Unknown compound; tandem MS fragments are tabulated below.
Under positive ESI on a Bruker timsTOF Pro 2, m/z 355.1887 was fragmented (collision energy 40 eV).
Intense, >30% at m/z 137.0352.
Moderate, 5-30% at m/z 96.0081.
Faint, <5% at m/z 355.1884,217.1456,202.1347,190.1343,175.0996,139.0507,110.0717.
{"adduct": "[M+H]+", "neutral_mass": "354.1804", "precursor_ion": "C18H23N6O2+", "fragments": "217.1456 C12H17N4+, 137.0352 C6H5N2O2+", "formula": "C18H22N6O2", "smiles": "COc1ncc(C(=O)N2CC(c3nc(C4CC4)n[nH]3)C(C3CC3)C2)cn1"}
